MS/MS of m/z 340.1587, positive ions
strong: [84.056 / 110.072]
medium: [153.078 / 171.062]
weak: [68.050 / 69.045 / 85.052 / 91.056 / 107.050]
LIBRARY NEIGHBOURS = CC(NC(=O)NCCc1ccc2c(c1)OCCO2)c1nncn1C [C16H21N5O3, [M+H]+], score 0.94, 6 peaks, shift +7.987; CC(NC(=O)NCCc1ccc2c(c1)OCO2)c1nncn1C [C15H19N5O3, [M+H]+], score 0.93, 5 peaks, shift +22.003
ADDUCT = [M+H]+
FORMULA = C15H19F2N5O2
RDBE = 8
GROUPS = urea, benzene ring
SMILES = CC(NC(=O)NCc1cccc(OCC(F)F)c1)c1nncn1C
INSTRUMENT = Bruker timsTOF Pro 2
COLLISION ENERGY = 60 eV
CCS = 169.6
